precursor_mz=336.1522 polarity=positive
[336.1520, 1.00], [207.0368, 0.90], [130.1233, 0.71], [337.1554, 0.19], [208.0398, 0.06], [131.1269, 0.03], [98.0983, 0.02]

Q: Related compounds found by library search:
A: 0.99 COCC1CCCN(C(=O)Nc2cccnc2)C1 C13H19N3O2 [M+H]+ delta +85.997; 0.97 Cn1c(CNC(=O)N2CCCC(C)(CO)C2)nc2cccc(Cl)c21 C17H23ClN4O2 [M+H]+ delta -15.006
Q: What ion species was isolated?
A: [M+H]+
Q: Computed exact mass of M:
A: 335.1445
Q: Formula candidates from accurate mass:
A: C12H25N5O2S2 (-0.1 ppm), C17H19F2N3O2 (+1.2 ppm), C20H21N3S (-2.1 ppm), C13H26N3O3PS (+5.0 ppm); 46 CHNOPSFCl formulas within 10 ppm
Q: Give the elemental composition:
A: C17H19F2N3O2
Q: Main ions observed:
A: 207.0368 C10H5F2N2O+, 130.1233 C7H16NO+
Q: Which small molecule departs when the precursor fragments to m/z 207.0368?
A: C7H15NO
Q: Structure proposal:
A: COCC1(C)CCN(C(=O)c2c[nH]nc2-c2c(F)cccc2F)C1
Q: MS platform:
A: Bruker timsTOF Pro 2
Q: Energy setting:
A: 20 eV
Q: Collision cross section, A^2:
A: 172.8
